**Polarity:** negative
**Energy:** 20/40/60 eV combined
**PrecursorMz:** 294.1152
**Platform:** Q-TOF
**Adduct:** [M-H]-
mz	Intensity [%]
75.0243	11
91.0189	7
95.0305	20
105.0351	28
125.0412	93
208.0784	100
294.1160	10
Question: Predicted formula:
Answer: C15H18FNO4
Question: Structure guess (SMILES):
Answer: Fc1c(OC)cccc1C(=O)N(CC(C)C(=O)O)C1CC1
